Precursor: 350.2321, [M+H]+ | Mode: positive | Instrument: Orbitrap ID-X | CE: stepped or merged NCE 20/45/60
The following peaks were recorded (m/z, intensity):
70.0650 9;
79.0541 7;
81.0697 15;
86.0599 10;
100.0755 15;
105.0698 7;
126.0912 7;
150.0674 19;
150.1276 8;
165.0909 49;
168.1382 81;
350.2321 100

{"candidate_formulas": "C18H33F2NOS (-0.8 ppm), C15H32ClN5O2 (+1.1 ppm), C20H31NO4 (-1.4 ppm), C14H32N5O3P (+1.6 ppm), C21H32FNS (+2.5 ppm); 9 CHNOPSFCl formulas within 5 ppm", "formula": "C20H31NO4", "precursor_ion": "C20H32NO4+", "fragments": "168.1382 C10H18NO+; 165.0909 C10H13O2+; 150.1276 C10H16N+; 150.0674 C9H10O2+; 100.0755 C5H10NO+; 86.0599 C4H8NO+; 81.0697 C6H9+; 70.0650 C4H8N+", "diagnostic_ions": "70.0650 = pyrrolinium (proline/pyrrolidine immonium)", "rdbe": "6", "groups": "alcohol, methoxy, tertiary amine, benzene ring, pyrrolidine", "name": "Vernakalant", "smiles": "C1CCC(N2CCC(O)C2)C(OCCc2ccc(OC)c(OC)c2)C1"}
